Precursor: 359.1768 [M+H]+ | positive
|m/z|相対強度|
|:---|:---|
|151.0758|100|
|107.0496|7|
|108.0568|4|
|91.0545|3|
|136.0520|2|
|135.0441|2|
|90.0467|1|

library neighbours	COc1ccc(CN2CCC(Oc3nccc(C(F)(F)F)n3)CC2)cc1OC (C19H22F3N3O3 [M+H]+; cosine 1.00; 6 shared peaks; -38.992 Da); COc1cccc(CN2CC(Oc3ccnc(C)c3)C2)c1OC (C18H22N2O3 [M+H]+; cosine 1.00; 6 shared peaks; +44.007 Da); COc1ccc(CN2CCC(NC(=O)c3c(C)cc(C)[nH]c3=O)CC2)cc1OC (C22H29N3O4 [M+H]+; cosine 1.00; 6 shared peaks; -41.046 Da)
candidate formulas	C20H23FN2O3 (+0.7 ppm), C17H28Cl2N4 (+1.2 ppm), C13H28FN2O6P (+7.3 ppm); 63 CHNOPSFCl formulas within 10 ppm
formula	C20H23FN2O3
precursor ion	C20H24FN2O3+
fragments	151.0758 C9H11O2+, 108.0568 C7H8O+, 107.0496 C7H7O+
diagnostic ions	107.0496 = hydroxybenzyl; 91.0545 = benzyl/tropylium
smiles	COc1ccc(CN(C)C(=O)NC2CC2c2ccc(F)cc2)cc1OC
instrument	Bruker timsTOF Pro 2
collision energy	40 eV
ccs	188.7
